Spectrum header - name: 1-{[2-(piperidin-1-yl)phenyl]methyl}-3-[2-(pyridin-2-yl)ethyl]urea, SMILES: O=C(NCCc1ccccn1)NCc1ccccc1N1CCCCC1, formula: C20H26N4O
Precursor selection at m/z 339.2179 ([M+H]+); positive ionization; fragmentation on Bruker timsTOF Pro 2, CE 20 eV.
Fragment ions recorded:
strong (>30%): 217.134
medium (5-30%): 123.092 174.128 339.218
weak (<5%): 149.071
CCS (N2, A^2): 182.1
